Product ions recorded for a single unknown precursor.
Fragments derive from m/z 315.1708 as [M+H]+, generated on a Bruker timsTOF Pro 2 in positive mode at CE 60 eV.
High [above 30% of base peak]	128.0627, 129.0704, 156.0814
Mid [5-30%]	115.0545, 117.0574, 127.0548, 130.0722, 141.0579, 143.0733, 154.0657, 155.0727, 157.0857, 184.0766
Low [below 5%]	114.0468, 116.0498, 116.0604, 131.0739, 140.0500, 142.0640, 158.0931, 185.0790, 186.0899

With [M+H]+ as the ion type, we get M = 315.1708 - 1.0073 = 314.1635.
35 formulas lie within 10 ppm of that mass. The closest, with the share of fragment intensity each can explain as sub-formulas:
C9H24FN6O3P +1.2 ppm, 81%
C18H22N2O3 +1.5 ppm, 87%
C16H19FN6 -6.4 ppm, 82%
The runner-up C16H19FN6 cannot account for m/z 184.0766, which C18H22N2O3 explains as C12H10NO+.
Of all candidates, C18H22N2O3 explains the product ions best (+1.5 ppm, RDBE 9).
Explained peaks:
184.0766 C12H10NO+, loss of C6H13NO2
156.0814 C11H10N+, loss of C7H13NO3
155.0727 C11H9N+, loss of C7H14NO3
154.0657 C11H8N+, loss of C7H15NO3
143.0733 C10H9N+, loss of C8H14NO3
141.0579 C10H7N+, loss of C8H16NO3
127.0548 C10H7+, loss of C8H16N2O3
For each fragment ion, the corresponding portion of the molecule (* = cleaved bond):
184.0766 *C(=O)c1c(C)nc2ccccc2c1C
156.0814 *c1c(C)nc2ccccc2c1C
155.0727 *c1c(C)nc2ccccc2c1C
154.0657 *c1c(C)nc2ccccc2c1C
Result: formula C18H22N2O3, SMILES COCC1CN(C(=O)c2c(C)nc3ccccc3c2C)CCO1
